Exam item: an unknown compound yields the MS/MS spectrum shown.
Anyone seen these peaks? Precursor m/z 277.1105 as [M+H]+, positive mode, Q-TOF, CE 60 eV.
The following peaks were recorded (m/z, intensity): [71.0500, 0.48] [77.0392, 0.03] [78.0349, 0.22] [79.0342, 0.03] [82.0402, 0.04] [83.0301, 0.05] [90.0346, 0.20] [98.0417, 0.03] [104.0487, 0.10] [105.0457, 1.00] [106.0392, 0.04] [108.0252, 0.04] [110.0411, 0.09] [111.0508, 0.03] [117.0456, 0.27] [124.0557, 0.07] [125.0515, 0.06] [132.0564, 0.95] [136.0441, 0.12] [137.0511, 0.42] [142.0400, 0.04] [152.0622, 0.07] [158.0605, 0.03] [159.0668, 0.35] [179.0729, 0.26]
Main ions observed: 179.0729 C8H8FN4+, 159.0668 C8H7N4+, 124.0557 C7H7FN+, 110.0411 C6H5FN+, 71.0500 C4H7O+
Can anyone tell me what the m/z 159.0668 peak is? C8H7N4+
What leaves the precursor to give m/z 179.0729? C5H6O2
What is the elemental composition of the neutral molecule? C13H13FN4O2
How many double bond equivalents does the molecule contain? 9
Report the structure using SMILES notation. O=C(Nc1cccc(F)c1-c1nc[nH]n1)C1CCCO1
